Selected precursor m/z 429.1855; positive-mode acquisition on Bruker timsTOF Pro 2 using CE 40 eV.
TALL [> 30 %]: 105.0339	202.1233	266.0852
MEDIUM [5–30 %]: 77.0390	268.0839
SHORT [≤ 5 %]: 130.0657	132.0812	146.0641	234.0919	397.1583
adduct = [M+H]+
formula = C23H28N2O4S
groups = amide; methoxy; sulfonamide; benzene ring; piperidine
smiles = O=C(c1ccc(S(=O)(=O)N2CCCCC2C)cc1)N1CC(OC)Cc2ccccc21
